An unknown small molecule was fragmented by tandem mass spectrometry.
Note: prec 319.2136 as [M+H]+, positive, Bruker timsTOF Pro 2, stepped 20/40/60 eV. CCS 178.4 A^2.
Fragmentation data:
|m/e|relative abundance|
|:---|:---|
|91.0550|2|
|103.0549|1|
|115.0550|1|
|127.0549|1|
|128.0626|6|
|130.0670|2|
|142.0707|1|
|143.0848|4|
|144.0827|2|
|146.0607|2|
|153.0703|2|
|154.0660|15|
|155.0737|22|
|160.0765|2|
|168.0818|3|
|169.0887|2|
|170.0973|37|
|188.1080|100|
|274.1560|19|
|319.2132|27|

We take [M+H]+, so the intact neutral weighs 319.2136 - 1.0073 = 318.2063 Da.
Neutral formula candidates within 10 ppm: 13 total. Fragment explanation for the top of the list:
C17H26N4O2 +2.3 ppm, 87%
C12H27ClN8 +5.0 ppm, 55%
C10H23FN10O +7.2 ppm, 86%
Fragment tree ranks C17H26N4O2 first (+2.3 ppm, RDBE 7).
The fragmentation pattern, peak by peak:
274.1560 C15H20N3O2+, loss of dimethylamine or ethylamine (C2H7N)
188.1080 C12H14NO+, loss of C5H13N3O
170.0973 C12H12N+, loss of C5H15N3O2
155.0737 C11H9N+, loss of C6H18N3O2
154.0660 C11H8N+, loss of C6H19N3O2
143.0848 C11H11+, loss of C6H16N4O2
128.0626 C10H8+, loss of C7H19N4O2
Output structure Cc1ccc(N2CCCC2)c(C(=O)NCCNC(=O)N(C)C)c1, formula C17H26N4O2.
Positional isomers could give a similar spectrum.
